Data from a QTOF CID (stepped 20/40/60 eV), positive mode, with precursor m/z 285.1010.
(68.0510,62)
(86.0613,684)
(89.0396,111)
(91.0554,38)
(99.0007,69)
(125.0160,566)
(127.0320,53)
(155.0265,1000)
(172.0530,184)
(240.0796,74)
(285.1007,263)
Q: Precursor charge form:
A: [M+H]+
Q: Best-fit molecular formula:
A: C13H17ClN2O3
Q: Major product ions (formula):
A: 172.0530 C8H11ClNO+; 155.0265 C8H8ClO+; 125.0160 C7H6Cl+; 89.0396 C7H5+; 86.0613 C4H8NO+
Q: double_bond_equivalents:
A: 6
Q: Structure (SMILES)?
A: COc1ccc(Cl)cc1CNC(=O)C1CC(O)CN1
